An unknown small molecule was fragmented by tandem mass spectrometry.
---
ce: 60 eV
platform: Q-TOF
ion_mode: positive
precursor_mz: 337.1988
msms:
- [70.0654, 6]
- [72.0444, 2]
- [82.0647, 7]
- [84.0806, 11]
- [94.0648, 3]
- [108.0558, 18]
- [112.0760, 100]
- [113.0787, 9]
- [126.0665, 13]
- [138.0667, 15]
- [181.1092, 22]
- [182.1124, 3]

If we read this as [M+H]+, the neutral should be 337.1988 - 1.0073 = 336.1915 Da.
Elemental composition C15H24N6O3 (+1.6 ppm, RDBE 7), picked from 29 formulas within 10 ppm.
Proposed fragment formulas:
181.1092 C8H13N4O+, loss of C7H12N2O2
138.0667 C6H8N3O+, loss of C9H17N3O2
126.0665 C5H8N3O+, loss of C10H17N3O2
112.0760 C6H10NO+, loss of C9H15N5O2
108.0558 C5H6N3+, loss of C10H19N3O3
84.0806 C5H10N+, loss of C10H15N5O3
82.0647 C5H8N+, loss of C10H17N5O3
Structural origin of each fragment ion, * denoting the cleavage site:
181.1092 *CN1CCOC(Cn2cncn2)C1
112.0760 *C1CCCCNC1=O
108.0558 *CC(*)Cn1cncn1
Output: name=N-(2-oxoazepan-3-yl)-2-{2-[(1H-1,2,4-triazol-1-yl)methyl]morpholin-4-yl}acetamide; formula=C15H24N6O3; smiles=O=C(CN1CCOC(Cn2cncn2)C1)NC1CCCCNC1=O
